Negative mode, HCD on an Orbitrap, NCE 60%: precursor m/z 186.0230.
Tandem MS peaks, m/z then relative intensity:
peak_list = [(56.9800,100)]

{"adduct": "[M-H]-", "neutral_mass": "187.0303", "formula": "C7H9NO3S", "smiles": "CC(OC)c1ncc(C(=O)O)s1"}
